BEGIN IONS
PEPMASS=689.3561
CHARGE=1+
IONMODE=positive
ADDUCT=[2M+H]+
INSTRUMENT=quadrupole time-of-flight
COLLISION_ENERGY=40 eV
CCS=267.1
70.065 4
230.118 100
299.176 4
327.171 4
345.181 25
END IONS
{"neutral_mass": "344.1736", "formula": "C19H24N2O4", "precursor_ion": "C38H49N4O8+", "fragments": "345.181 C19H25N2O4+; 230.118 C14H16NO2+; 70.065 C4H8N+", "smiles": "O=C(NC1(C(=O)O)CCC1)c1ccc(CNC(=O)C2CCCC2)cc1"}
